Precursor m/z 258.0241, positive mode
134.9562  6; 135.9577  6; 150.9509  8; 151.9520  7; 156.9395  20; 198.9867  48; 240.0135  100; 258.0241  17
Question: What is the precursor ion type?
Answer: [M+H]+
Question: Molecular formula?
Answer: C9H12BrN3O
Question: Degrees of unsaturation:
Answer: 5
Question: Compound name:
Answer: 5-bromo-N-methyl-2-propan-2-ylpyrimidine-4-carboxamide
Question: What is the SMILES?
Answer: CNC(=O)c1nc(C(C)C)ncc1Br
Question: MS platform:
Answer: Orbitrap ID-X
Question: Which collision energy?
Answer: NCE 30%
